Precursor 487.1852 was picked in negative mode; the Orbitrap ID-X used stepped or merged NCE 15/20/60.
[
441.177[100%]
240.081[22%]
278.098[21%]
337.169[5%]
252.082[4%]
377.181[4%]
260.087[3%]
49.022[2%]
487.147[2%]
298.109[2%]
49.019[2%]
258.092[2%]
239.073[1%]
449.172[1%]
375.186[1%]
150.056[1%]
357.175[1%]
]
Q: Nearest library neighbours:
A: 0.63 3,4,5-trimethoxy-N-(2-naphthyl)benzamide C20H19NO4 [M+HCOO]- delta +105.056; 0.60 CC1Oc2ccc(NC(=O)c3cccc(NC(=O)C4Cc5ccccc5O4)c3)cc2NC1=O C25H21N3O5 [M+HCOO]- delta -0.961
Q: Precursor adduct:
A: [M+HCOO]-
Q: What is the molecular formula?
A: C25H25F3N2O2
Q: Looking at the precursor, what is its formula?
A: C26H26F3N2O4-
Q: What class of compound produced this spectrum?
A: Harmala alkaloids
Q: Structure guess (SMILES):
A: CC1Cc2c([nH]c3ccccc23)C(c2c(F)cc(C=CC(=O)O)cc2F)N1CC(C)(C)F
